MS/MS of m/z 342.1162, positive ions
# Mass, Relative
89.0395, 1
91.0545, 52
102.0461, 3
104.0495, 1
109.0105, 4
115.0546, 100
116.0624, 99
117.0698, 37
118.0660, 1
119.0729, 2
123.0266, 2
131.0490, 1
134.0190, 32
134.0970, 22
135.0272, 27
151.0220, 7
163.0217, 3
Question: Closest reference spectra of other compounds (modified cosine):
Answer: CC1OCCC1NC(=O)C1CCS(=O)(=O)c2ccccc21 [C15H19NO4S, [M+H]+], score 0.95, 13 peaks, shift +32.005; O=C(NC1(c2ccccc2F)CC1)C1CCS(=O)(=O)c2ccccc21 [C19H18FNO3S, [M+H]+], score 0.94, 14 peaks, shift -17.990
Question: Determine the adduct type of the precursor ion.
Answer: [M+H]+
Question: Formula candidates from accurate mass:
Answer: C19H19NO3S (+1.1 ppm), C9H17F2N7O3S (+2.2 ppm), C10H16N9O3P (-7.2 ppm), C11H20FN3O6S (+9.5 ppm); 69 CHNOPSFCl formulas within 10 ppm
Question: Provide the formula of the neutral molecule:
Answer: C19H19NO3S
Question: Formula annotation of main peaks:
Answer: 151.0220 C8H7OS+, 135.0272 C8H7S+, 134.0970 C9H12N+, 134.0190 C8H6S+, 117.0698 C9H9+, 116.0624 C9H8+, 115.0546 C9H7+, 91.0545 C7H7+
Question: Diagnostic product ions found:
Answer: 91.0545 = benzyl/tropylium
Question: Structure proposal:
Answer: O=C(NC1(c2ccccc2)CC1)C1CCS(=O)(=O)c2ccccc21
Question: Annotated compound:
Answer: 1,1-dioxo-N-(1-phenylcyclopropyl)-3,4-dihydro-2H-1lambda6-benzothiopyran-4-carboxamide
Question: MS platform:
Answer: Bruker timsTOF Pro 2
Question: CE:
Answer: 60 eV
Question: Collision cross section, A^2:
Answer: 175.6
